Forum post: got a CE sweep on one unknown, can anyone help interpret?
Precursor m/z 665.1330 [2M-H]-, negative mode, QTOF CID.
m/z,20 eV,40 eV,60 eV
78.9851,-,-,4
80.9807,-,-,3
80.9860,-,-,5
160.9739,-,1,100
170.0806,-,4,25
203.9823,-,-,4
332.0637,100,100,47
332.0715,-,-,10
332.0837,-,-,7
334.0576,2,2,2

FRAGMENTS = 170.0806 C8H12NO3-; 160.9739 C5H5O2S2-
FORMULA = C13H19NO5S2
SMILES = CC(C)CC(CNC(=O)c1ccc(S(C)(=O)=O)s1)C(=O)O
